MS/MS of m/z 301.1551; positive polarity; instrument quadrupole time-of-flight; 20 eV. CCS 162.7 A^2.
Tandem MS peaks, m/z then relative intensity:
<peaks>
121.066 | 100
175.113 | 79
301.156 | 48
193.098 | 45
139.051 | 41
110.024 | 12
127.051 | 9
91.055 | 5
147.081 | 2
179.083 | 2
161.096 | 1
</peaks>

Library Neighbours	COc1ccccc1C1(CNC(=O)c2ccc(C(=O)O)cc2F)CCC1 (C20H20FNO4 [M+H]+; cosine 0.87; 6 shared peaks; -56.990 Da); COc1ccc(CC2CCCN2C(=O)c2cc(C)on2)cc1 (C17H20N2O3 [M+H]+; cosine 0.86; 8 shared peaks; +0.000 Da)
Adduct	[M+H]+
Candidate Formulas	C17H20N2O3 (+1.4 ppm), C13H24F3O2P (+4.1 ppm), C8H25N6O2PS (-6.4 ppm), C10H17FN8O2 (+6.6 ppm), C9H25ClN6OS (-6.9 ppm); 33 CHNOPSFCl formulas within 10 ppm
Formula	C17H20N2O3
Fragments	193.098 C10H13N2O2+, 175.113 C12H15O+, 139.051 C6H7N2O2+, 127.051 C5H7N2O2+, 121.066 C8H9O+, 110.024 C5H4NO2+, 91.055 C7H7+
Diagnostic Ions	91.055 = benzyl/tropylium
Rdbe	9
Groups	amide, methoxy, benzene ring, pyrrolidine
Smiles	COc1ccccc1CC1CCCN1C(=O)c1cc(C)no1
